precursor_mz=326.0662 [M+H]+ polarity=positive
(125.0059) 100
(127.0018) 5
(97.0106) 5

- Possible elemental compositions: C15H13F2NO3S (+1.5 ppm), C10H17ClN3O5P (-1.6 ppm), C11H17Cl2N3O4 (-2.1 ppm), C11H12FN7S2 (+3.0 ppm), C9H13ClF5N3O2 (-8.4 ppm); 83 CHNOPSFCl formulas within 10 ppm
- Proposed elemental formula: C15H13F2NO3S
- Anyone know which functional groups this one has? ester, amide, methoxy, benzene ring, thiophene, aryl fluoride
- Connectivity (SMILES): c1(C(NC(=O)c2sccc2C)C(=O)OC)cc(F)ccc1F
- MS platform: Bruker timsTOF Pro 2
- CE: 40 eV
- Collision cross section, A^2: 166.3
